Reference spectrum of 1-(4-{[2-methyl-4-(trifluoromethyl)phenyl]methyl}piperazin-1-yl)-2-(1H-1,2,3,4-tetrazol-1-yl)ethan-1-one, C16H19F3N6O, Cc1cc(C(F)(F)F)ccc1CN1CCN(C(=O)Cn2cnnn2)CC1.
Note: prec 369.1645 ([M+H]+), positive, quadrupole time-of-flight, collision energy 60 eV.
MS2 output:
mz = 104.0619 | int = 76
mz = 109.0450 | int = 97
mz = 123.0607 | int = 155
mz = 127.0355 | int = 174
mz = 133.0451 | int = 905
mz = 151.0362 | int = 62
mz = 153.0513 | int = 316
mz = 173.0579 | int = 999
CCS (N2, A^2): 182.1
